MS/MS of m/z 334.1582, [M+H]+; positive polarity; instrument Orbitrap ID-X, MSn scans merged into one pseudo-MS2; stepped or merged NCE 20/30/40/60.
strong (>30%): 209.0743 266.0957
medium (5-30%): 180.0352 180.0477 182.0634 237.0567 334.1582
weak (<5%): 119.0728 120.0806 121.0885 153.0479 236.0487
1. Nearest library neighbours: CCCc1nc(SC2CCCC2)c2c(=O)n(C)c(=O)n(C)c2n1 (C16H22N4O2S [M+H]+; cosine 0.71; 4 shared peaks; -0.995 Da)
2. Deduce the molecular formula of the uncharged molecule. C17H23N3O2S
3. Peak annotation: 266.0957 C12H16N3O2S+, 237.0567 C10H11N3O2S+, 236.0487 C10H10N3O2S+
4. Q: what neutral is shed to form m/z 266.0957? C5H8
5. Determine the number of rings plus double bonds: 8
6. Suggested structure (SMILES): CCCc1cnc2c(c1SC1CCCC1)c(=O)n(C)c(=O)n2C
